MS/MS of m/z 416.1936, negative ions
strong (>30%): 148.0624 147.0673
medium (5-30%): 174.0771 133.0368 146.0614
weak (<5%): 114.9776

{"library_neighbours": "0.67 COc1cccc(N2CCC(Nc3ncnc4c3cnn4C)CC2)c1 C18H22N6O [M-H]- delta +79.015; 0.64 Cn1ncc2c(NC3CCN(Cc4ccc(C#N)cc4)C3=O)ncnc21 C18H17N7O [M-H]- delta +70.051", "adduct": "[M+HCOO]-", "candidate_formulas": "C19H33NO2S2 (+0.3 ppm), C19H25N5O3 (-0.9 ppm), C16H26FN5O4 (-4.0 ppm), C15H33NO7S (-6.4 ppm); 50 CHNOPSFCl formulas within 10 ppm", "formula": "C19H25N5O3", "smiles": "COc1ccccc1CCN(C)c1ncnc2c1ncn2C(CO)C(C)O", "name": "(2R,3R)-2-(6-{[2-(2-methoxyphenyl)ethyl](methyl)amino}-9H-purin-9-yl)butane-1,3-diol", "instrument": "Bruker timsTOF Pro 2", "collision_energy": "60 eV", "ccs": "199.4"}
